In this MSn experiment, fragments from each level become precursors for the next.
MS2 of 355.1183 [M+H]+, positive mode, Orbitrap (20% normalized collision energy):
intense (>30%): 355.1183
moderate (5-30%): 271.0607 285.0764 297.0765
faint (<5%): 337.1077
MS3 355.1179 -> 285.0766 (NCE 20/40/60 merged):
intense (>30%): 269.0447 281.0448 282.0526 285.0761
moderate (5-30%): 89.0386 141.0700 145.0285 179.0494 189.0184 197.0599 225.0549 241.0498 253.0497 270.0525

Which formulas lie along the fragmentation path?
C20H19O6+ -(C4H6O)-> C16H13O5+
{"formula": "C20H18O6", "class": "Benzopyrans / 1-benzopyrans", "smiles": "c12c(cc3oc4cccc(OC)c4c(=O)c3c1O)OC1(C)CCCC2O1", "name": "Chaetoxanthone B"}
